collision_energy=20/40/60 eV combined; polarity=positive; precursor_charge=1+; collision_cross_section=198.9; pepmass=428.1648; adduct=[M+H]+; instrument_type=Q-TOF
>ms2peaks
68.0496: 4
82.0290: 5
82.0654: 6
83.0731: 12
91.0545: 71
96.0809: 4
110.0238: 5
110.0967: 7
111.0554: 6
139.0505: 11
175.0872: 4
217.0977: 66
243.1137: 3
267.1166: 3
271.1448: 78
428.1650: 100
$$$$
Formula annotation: C22H25N3O4S
What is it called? N-[1-(1-benzyl-2,5-dioxopyrrolidin-3-yl)piperidin-4-yl]benzenesulfonamide
Structure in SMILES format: O=C1CC(N2CCC(NS(=O)(=O)c3ccccc3)CC2)C(=O)N1Cc1ccccc1
